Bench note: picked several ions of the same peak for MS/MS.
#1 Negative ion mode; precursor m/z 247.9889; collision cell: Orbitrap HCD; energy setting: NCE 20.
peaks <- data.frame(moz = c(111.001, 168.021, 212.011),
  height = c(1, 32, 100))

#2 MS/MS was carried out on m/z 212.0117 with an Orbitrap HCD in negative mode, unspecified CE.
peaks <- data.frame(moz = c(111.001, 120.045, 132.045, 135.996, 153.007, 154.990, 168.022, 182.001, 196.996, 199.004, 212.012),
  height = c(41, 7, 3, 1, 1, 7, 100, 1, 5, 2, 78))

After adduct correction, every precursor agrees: 213.0195 from 247.9889 as [M+Cl]-, 213.0190 from 212.0117 as [M-H]-.
Q: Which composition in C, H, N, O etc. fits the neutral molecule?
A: C9H8ClNO3
Q: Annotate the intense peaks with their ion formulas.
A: from the [M-H]- precursor, 168.022 C8H7ClNO-; 120.045 C7H6NO-; 111.001 C6H4Cl-
Q: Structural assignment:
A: O=C(O)CNC(=O)c1ccc(Cl)cc1
